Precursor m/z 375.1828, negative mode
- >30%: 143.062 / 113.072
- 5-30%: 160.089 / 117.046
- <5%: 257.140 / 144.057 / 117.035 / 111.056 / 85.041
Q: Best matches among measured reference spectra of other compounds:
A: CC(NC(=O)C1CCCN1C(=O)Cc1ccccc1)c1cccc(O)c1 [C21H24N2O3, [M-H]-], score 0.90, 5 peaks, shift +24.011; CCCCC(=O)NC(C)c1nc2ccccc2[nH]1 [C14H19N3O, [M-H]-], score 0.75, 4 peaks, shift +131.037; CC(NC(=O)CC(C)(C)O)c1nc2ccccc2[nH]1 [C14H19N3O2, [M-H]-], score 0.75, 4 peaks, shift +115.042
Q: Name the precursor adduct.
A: [M-H]-
Q: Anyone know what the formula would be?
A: C22H24N4O2
Q: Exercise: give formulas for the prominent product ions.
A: 160.089 C9H10N3-; 143.062 C9H7N2-; 117.046 C7H5N2-; 117.035 C8H5O-; 113.072 C5H9N2O-
Q: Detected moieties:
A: amide; benzene ring; pyrrolidine; imidazole
Q: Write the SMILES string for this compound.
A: CC(NC(=O)C1CCCN1C(=O)Cc1ccccc1)c1nc2ccccc2[nH]1
Q: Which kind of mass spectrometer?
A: Bruker timsTOF Pro 2
Q: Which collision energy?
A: 60 eV
Q: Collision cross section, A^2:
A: 194.6
